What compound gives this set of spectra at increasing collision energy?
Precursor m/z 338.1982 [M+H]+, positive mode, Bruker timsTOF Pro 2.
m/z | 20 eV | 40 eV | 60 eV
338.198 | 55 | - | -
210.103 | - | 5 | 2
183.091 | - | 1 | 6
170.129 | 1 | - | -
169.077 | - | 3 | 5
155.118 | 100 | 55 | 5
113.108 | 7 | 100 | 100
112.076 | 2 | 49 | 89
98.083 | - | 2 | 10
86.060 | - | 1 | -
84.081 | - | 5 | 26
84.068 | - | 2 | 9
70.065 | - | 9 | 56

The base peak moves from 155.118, C8H15N2O+, at the lowest energy to 113.108, C6H13N2+, at the highest.
1. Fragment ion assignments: 155.118 C8H15N2O+; 113.108 C6H13N2+; 112.076 C6H10NO+; 84.081 C5H10N+; 70.065 C4H8N+
2. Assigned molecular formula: C19H23N5O
3. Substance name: 4-{[2-(4-acetylpiperazin-1-yl)ethyl]amino}-8-methylquinoline-3-carbonitrile
4. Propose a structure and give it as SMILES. CC(=O)N1CCN(CCNc2c(C#N)cnc3c(C)cccc23)CC1
